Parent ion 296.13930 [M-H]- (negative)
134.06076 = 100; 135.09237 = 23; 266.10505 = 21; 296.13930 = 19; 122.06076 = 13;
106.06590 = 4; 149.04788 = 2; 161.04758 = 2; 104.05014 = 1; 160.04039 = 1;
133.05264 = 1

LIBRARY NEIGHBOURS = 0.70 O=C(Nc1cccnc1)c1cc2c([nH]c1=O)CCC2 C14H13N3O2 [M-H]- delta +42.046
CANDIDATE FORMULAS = C12H19F4N3O (+0.5 ppm), C17H19N3O2 (-3.9 ppm), C10H24N3O5P (+4.1 ppm), C8H21FN7O2P (-4.2 ppm), C9H21ClFN7O (-4.8 ppm); 12 CHNOPSFCl formulas within 5 ppm
FORMULA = C17H19N3O2
CLASS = Anilides
GROUPS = amide; ketone; secondary amine; benzene ring
SMILES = CNCc1ccc(NC(=O)c2c[nH]c3c2C(=O)CCC3)cc1
INSTRUMENT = Orbitrap ID-X
COLLISION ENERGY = NCE 45%
